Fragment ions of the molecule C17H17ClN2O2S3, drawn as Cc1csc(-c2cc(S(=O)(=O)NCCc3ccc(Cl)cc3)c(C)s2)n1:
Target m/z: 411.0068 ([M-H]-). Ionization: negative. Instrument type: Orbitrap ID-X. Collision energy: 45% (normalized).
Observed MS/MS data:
* 64.9701 -> 6 HO2S-
* 79.9810 -> 4 H2NO2S-
* 125.0165 -> 21 C7H6Cl-
* 152.0274 -> 100 C8H7ClN-
* 194.0107 -> 5 C9H8NS2-
* 272.9840 -> 12
* 302.9878 -> 10
* 303.9957 -> 3
* 305.0034 -> 9
